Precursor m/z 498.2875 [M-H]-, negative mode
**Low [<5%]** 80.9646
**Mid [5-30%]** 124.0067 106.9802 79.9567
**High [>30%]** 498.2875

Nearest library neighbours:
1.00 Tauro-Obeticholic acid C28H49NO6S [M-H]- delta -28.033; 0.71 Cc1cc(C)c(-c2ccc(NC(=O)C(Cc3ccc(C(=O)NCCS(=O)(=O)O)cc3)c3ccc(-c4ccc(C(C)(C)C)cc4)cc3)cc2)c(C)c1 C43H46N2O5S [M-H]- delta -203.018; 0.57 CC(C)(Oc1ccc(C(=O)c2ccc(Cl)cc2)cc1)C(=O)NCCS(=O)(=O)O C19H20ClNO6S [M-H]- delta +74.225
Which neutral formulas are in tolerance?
C18H40F2N9O3P (-2.4 ppm), C20H43FN5O6P (+2.6 ppm), C25H45F4NS2 (+3.6 ppm), C26H45NO6S (-4.0 ppm), C24H39F2N5O4 (-4.5 ppm); 53 CHNOPSFCl formulas within 5 ppm
Molecular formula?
C26H45NO6S
Write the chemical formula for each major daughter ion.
124.0067 C2H6NO3S-, 106.9802 C2H3O3S-, 80.9646 HO3S-, 79.9567 O3S-
RDBE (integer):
5
Predicted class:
Bile acids, alcohols and derivatives
Biosynthesis-based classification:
Terpenoids > Steroids
Give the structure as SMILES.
CC(CCC(=O)NCCS(=O)(=O)O)C1CCC2C3CCC4CC(O)CCC4(C)C3CC(O)C12C
Compound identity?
Taurodeoxycholic acid
Genus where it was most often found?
Homo
Instrument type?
Orbitrap ID-X
Collision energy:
60% (normalized)
